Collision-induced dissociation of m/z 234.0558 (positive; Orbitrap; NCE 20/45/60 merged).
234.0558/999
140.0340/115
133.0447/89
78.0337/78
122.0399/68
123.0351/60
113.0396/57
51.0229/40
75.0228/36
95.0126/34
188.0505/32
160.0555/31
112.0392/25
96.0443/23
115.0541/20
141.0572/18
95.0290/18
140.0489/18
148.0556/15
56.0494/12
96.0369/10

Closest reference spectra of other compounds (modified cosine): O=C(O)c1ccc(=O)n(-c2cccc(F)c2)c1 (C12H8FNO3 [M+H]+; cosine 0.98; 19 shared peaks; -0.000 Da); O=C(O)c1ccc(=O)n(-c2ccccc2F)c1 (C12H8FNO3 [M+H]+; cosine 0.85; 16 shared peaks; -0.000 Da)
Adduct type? [M+H]+
Formulas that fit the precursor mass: C9H13Cl2N3 (-0.6 ppm), C12H8FNO3 (-1.3 ppm), C7H9ClFN5O (+2.4 ppm), C6H9FN5O2P (+3.2 ppm), C15H7NO2 (+3.6 ppm); 9 CHNOPSFCl formulas within 5 ppm
Molecular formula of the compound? C12H8FNO3
Product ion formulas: 188.0505 C11H7FNO+; 160.0555 C10H7FN+; 140.0340 C6H6NO3+; 78.0337 C5H4N+; 75.0228 C6H3+
Which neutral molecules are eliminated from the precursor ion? CH2O2 (formic acid (or H2O + CO)) to 188.0505
What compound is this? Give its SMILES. O=C(O)c1ccc(=O)n(-c2ccc(F)cc2)c1
